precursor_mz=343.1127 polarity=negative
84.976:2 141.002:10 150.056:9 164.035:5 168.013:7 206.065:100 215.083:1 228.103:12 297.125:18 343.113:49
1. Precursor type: [M-H]-
2. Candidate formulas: C12H19F3N2O6 (+1.3 ppm), C18H20N2O3S (+1.5 ppm), C16H22F2N2S2 (+2.1 ppm), C12H21N6O2PS (+4.5 ppm); 82 CHNOPSFCl formulas within 10 ppm
3. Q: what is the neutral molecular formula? C18H20N2O3S
4. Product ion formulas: 297.125 C17H17N2O3-, 206.065 C11H12NOS-, 150.056 C8H8NO2-
5. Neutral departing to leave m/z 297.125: CH2S
6. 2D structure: Cc1ccc(NC(=O)C2CSCN2C(=O)c2ccc(C)o2)c(C)c1
7. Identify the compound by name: N-(2,4-dimethylphenyl)-3-(5-methylfuran-2-carbonyl)-1,3-thiazolidine-4-carboxamide
8. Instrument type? Bruker timsTOF Pro 2
9. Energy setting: 20 eV
10. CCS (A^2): 184.8
